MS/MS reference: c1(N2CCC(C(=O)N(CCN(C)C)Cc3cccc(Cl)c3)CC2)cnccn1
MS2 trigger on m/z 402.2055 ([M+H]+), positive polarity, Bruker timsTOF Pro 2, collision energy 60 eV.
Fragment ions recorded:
    {89.039, 7} = C7H5+
    {98.061, 5} = C5H8NO+
    {99.000, 4}
    {108.056, 4} = C5H6N3+
    {111.068, 3}
    {125.016, 100} = C7H6Cl+
    {134.072, 3} = C7H8N3+
    {160.087, 11} = C9H10N3+
CCS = 204.1
